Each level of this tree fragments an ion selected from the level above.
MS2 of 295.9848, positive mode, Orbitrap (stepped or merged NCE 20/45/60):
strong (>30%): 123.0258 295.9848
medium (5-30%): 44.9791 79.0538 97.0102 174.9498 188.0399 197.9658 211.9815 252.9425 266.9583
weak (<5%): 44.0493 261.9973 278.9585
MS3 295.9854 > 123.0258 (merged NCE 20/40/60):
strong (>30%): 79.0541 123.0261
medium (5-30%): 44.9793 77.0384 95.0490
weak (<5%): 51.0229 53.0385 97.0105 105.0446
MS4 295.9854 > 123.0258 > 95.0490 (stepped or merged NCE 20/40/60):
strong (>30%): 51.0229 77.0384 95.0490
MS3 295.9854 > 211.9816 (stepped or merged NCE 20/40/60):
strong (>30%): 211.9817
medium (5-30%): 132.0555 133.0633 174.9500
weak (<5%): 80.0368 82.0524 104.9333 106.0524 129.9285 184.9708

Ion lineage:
C11H11BrN3S+ -(C4H4BrN3)-> C7H7S+
C11H11BrN3S+ -(C4H4S)-> C7H7BrN3+
{"adduct": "[M+H-H2O]+", "formula": "C11H12BrN3OS", "smiles": "CC(O)(CNc1ncc(Br)cn1)c1cccs1"}
